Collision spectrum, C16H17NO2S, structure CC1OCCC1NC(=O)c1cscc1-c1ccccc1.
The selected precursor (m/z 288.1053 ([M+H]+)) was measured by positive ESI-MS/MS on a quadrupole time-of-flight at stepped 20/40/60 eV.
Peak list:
288.106;0.39 [C16H18NO2S+] | 189.019;0.06 | 187.022;1.00 [C11H7OS+] | 161.029;0.02 [C9H7NS+] | 159.027;0.24 [C10H7S+] | 115.055;0.79
